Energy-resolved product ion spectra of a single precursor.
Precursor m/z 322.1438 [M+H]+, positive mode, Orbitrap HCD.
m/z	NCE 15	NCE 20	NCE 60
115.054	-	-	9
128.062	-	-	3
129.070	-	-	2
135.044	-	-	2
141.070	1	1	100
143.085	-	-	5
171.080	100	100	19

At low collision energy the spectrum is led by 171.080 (C12H11O+); at high energy, 141.070 (C11H9+) takes over.
fragments: 171.080 C12H11O+, 141.070 C11H9+
formula: C20H19NO3
name: 1-(1,3-benzodioxol-5-yl)-N-[(2-methoxynaphthalen-1-yl)methyl]methanamine
smiles: c1cc2c(cc1CNCc1c(OC)ccc3ccccc13)OCO2
